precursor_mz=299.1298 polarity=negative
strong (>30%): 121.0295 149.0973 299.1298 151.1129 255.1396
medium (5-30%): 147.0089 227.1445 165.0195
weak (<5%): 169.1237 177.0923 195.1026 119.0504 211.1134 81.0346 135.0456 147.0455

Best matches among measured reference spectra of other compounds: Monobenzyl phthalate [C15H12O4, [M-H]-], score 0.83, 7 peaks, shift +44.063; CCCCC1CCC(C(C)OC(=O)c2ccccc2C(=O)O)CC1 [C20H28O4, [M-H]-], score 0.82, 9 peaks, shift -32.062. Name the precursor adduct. [M-H]-. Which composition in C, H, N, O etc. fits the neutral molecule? C18H20O4. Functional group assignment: carboxylic acid; ester; benzene ring. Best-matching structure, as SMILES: O=C(O)c1ccccc1C(=O)OC1CC2CC1C1CCCC21. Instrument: Orbitrap ID-X. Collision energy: NCE 30.
